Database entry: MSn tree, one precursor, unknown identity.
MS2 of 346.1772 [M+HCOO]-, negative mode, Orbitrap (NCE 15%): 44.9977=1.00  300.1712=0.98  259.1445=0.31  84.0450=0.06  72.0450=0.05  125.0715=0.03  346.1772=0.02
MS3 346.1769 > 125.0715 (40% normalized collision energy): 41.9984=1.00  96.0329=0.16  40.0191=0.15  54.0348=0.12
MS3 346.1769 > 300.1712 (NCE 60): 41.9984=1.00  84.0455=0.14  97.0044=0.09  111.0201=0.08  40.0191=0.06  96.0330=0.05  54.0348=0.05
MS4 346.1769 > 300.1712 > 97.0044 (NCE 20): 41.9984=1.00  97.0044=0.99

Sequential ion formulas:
C18H24N3O4- -(C12H15NO3)-> C6H9N2O-
C18H24N3O4- -(CH2O2)-> C17H22N3O2-
{"formula": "C17H23N3O2", "smiles": "CCc1onc(C)c1NC(=O)NC(C)c1cc(C)cc(C)c1"}
